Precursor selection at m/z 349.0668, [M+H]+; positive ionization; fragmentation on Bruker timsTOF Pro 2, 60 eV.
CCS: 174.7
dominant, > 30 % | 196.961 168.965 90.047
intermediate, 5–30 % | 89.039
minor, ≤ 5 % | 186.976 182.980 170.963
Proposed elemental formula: C15H17BrN4O
Enter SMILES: n1nccn1C1CCN(C(=O)c2cc(C)cc(Br)c2)CC1
